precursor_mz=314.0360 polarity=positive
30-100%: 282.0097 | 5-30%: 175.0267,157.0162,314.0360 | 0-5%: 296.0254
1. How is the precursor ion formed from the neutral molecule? [M+H]+
2. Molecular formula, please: C12H12ClN3O3S
3. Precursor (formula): C12H13ClN3O3S+
4. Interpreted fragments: 296.0254 C12H11ClN3O2S+, 282.0097 C11H9ClN3O2S+, 157.0162 C6H6ClN2O+
5. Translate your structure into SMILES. CCn1cc(Cl)c(C(=O)Nc2ccsc2C(=O)OC)n1
6. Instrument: Orbitrap ID-X
7. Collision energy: 15% (normalized)
